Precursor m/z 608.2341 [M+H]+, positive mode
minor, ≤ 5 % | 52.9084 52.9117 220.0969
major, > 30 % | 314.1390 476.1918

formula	C29H37NO13
fragments	476.1918 C24H30NO9+, 314.1390 C18H20NO4+
class	Organoheterocyclic compounds > Isoquinolines and derivatives > Benzylisoquinolines
smiles	O1C(COC2OCC(O)(CO)C2O)C(O)C(O)C(O)C1Oc1c(O)ccc2c1C(Cc1ccc(O)cc1)N(C(C)=O)CC2
instrument	Orbitrap ID-X
collision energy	20% (normalized)
